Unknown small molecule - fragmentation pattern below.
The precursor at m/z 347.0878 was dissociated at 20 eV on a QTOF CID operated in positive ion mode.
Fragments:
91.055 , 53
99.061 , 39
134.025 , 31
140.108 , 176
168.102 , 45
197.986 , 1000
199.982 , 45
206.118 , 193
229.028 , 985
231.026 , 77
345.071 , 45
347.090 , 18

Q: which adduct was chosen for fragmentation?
[M+H]+
Precursor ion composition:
C14H17F2N2O4S+
What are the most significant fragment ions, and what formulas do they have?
229.028 C8H9N2O4S+, 197.986 C7H4NO4S+, 99.061 C6H8F+
Which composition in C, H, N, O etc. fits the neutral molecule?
C14H16F2N2O4S
RDBE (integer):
7
Which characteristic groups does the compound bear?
sulfonamide, benzene ring
Give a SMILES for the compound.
CN(C1CCC(F)(F)CC1)S(=O)(=O)c1ccc2[nH]c(=O)oc2c1
Identify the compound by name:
N-(4,4-difluorocyclohexyl)-N-methyl-2-oxo-2,3-dihydro-1,3-benzoxazole-6-sulfonamide
